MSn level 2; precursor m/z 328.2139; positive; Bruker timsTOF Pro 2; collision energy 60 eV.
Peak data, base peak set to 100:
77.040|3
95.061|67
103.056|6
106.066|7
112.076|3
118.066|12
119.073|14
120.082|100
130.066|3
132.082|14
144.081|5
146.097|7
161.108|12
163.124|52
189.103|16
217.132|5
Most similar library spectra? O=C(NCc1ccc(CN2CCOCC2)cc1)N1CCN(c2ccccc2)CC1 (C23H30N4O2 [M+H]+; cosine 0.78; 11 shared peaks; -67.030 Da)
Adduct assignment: [M+H]+
Proposed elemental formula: C18H25N5O
Annotate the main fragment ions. 189.103 C11H13N2O+, 163.124 C10H15N2+, 120.082 C8H10N+, 119.073 C8H9N+, 95.061 C5H7N2+
Which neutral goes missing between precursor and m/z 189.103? C7H13N3
What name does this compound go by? 3-{[(3-methyl-1H-pyrazol-4-yl)methyl]amino}-1-(4-phenylpiperazin-1-yl)propan-1-one
Structure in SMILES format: Cc1n[nH]cc1CNCCC(=O)N1CCN(c2ccccc2)CC1
